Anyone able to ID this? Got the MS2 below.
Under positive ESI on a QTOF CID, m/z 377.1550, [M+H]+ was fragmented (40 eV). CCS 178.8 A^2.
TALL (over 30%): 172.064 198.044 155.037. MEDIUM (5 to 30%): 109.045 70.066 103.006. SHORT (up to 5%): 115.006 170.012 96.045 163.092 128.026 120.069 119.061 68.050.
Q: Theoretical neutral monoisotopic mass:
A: 376.1466
Q: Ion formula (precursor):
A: C19H23ClFN4O+
Q: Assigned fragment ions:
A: 198.044 C8H9ClN3O+, 155.037 C7H8ClN2+, 109.045 C7H6F+, 103.006 C3H4ClN2+, 70.066 C4H8N+
Q: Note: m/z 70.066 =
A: C4H8N+
Q: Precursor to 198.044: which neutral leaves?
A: C11H14FN
Q: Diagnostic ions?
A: 109.045 = fluorobenzyl; 70.066 = pyrrolinium (proline/pyrrolidine immonium)
Q: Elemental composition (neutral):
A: C19H22ClFN4O
Q: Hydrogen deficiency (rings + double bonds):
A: 10
Q: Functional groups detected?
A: urea; benzene ring; pyrrolidine; pyrazole; aryl fluoride; aryl chloride
Q: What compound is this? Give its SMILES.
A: O=C(NCC1(c2ccc(F)cc2)CCC1)N1CCC(n2cc(Cl)cn2)C1
